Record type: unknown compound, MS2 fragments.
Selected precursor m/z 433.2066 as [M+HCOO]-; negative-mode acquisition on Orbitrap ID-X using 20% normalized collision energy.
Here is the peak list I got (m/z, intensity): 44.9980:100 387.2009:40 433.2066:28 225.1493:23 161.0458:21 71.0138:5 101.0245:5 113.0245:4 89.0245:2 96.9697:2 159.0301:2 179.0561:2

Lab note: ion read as [M+HCOO]-, so M = 433.2066 - 44.9982 = 388.2084 Da.
Exam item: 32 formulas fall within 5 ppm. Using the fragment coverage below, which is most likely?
C16H24N10O2 +0.1 ppm, 99%
C19H32O8 -3.4 ppm, 99%
C15H28N6O6 +3.5 ppm, 99%
C16H32F3N2O3P -4.8 ppm, 100%
Parsimony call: C19H32O8 (-3.4 ppm, RDBE 4) beats C16H32F3N2O3P, which covers the fragments equally but needs more heteroatom kinds.
Explaining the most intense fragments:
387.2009 C19H31O8-, loss of formic acid from the adduct (CH2O2)
225.1493 C13H21O3-, loss of C7H12O7
161.0458 C6H9O5-, loss of C14H24O5
113.0245 C5H5O3-, loss of C15H28O7; hexuronic-acid or hexose ring fragment
101.0245 C4H5O3-, loss of C16H28O7
71.0138 C3H3O2-, loss of C17H30O8
44.9980 CHO2-, loss of C19H32O8
Observed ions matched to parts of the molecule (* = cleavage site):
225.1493 *OC(C)C=CC1(O)C(C)CC(=O)CC1(C)C
161.0458 *C1OC(CO)C(O)C(O)C1O
101.0245 *C(O)C(O)C(*)CO
71.0138 *C(O)C(*)CO
These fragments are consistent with Dihydroroseoside, C19H32O8 (CC(C=CC1(O)C(C)CC(=O)CC1(C)C)OC1OC(CO)C(O)C(O)C1O).
Based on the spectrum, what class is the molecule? Fatty Acyls / Fatty acyl glycosides
